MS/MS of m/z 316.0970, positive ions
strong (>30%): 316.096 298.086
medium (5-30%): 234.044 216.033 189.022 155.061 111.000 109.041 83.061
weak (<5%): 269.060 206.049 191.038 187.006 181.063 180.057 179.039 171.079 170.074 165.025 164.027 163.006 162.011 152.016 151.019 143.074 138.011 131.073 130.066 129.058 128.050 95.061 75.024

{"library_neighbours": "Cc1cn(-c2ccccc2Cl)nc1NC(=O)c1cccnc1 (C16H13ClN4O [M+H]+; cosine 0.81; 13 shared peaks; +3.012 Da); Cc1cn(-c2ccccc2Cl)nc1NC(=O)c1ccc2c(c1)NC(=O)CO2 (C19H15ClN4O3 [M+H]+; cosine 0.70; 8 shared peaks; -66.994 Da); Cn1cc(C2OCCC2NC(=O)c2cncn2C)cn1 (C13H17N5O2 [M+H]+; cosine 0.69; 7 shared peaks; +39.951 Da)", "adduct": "[M+H]+", "formula": "C15H14ClN5O", "fragments": "298.086 C15H13ClN5+; 234.044 C11H9ClN3O+; 216.033 C11H7ClN3+; 189.022 C10H6ClN2+; 155.061 C10H7N2+; 111.000 C6H4Cl+; 109.041 C5H5N2O+; 83.061 C4H7N2+", "neutral_losses": "H2O (water) to 298.086", "smiles": "Cc1cn(-c2ccc(Cl)cc2)nc1NC(=O)c1ccnn1C", "instrument": "Bruker timsTOF Pro 2", "collision_energy": "stepped 20/40/60 eV"}
